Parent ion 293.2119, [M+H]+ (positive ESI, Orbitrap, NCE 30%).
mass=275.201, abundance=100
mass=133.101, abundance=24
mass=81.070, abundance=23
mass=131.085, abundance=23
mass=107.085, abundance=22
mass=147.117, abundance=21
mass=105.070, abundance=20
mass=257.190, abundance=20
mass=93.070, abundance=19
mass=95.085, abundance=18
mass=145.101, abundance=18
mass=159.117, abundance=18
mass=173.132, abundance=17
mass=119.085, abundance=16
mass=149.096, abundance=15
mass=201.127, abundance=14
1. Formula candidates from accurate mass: C11H28N6OS (+0.3 ppm), C18H28O3 (+2.7 ppm), C16H30F2S (+3.4 ppm); 4 CHNOPSFCl formulas within 5 ppm
2. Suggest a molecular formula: C18H28O3
